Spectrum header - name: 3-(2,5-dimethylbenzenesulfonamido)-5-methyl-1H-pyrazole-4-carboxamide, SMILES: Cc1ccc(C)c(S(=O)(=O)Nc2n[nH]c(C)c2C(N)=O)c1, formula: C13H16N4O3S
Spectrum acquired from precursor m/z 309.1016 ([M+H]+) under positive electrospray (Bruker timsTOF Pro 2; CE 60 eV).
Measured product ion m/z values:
big peaks (30-100%): [77.040,79.055,91.055,103.055,105.070,123.042,130.063,156.080,184.076]
mid-size peaks (5-30%): [115.055,129.044,131.074,142.065,144.067,154.067,157.090,184.084,185.072,212.082,213.089]
CCS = 169.1
